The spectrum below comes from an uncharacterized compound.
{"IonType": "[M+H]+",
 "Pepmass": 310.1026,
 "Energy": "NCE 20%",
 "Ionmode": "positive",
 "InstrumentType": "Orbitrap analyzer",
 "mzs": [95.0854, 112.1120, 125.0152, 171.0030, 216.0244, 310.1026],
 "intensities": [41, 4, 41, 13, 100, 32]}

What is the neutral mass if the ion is [M+H]+? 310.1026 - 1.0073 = 309.0953 Da.
23 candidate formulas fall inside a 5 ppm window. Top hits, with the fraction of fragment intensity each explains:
C15H20NO2PS +0.3 ppm, 100%
C16H20ClNOS -0.3 ppm, 100%
C8H16ClN7O4 +0.3 ppm, 100%
NOTE: C16H20ClNOS and C8H16ClN7O4 tie on coverage -> reporting C16H20ClNOS (-0.3 ppm, RDBE 7)
Diagnostic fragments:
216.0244 C9H11ClNOS+, loss of C7H10
171.0030 C8H8ClS+, loss of C8H13NO
125.0152 C7H6Cl+, loss of C9H15NOS; chlorobenzyl
112.1120 C7H14N+, loss of C9H7ClOS
95.0854 C7H11+, loss of C9H10ClNOS
Fragmentation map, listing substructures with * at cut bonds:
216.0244 *NC(=O)CSCc1ccccc1Cl
171.0030 *CSCc1ccccc1Cl
125.0152 *Cc1ccccc1Cl
112.1120 *NC1CC2CCC1C2
It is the C16H20ClNOS compound drawn as O=C(CSCc1ccccc1Cl)NC1CC2CCC1C2.
